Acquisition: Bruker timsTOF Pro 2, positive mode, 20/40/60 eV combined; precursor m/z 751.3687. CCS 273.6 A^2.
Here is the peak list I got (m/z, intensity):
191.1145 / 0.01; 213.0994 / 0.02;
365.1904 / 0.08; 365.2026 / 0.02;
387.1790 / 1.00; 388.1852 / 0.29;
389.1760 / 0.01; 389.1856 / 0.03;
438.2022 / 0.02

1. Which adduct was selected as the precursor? [2M+Na]+
2. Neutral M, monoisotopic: 364.1899
3. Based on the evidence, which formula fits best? C21H24N4O2
4. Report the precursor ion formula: C42H48N8NaO4+
5. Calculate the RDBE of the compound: 12
6. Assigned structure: CCNC(=O)c1ccc(NCc2nc(-c3ccc(CC)cc3)no2)c(C)c1
